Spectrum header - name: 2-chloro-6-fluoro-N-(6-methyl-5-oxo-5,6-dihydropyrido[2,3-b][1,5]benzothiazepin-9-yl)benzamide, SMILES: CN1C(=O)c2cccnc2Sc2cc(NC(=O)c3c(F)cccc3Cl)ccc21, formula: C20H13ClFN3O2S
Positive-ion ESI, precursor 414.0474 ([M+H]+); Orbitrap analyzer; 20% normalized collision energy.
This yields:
# Tall (above 30% of base peak)
156.985 [C7H3ClFO+], 414.046 [C20H14ClFN3O2S+]
# Medium (5-30%)
257.062, 381.067 [C20H13ClFN3O2+], 396.036 [C20H12ClFN3OS+]
# Short (below 5%)
46.004, 225.090
